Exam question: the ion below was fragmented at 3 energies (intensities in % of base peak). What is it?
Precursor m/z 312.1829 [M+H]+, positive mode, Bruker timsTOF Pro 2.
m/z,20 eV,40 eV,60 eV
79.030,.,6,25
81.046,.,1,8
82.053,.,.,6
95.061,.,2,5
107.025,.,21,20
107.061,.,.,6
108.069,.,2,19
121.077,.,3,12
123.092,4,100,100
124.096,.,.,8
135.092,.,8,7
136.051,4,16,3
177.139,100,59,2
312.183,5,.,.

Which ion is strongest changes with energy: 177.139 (C11H17N2+) at the low end, 123.092 (C7H11N2+) at the high end.
Peak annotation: 177.139 C11H17N2+; 136.051 C6H6N3O+; 123.092 C7H11N2+; 121.077 C7H9N2+; 108.069 C6H8N2+; 107.025 C5H3N2O+; 79.030 C4H3N2+. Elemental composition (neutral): C17H21N5O. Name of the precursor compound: 3-{2-[1-(cyclopropylmethyl)-1H-imidazol-2-yl]-3,3-dimethylazetidine-1-carbonyl}pyridazine. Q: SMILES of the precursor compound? CC1(C)CN(C(=O)c2cccnn2)C1c1nccn1CC1CC1.
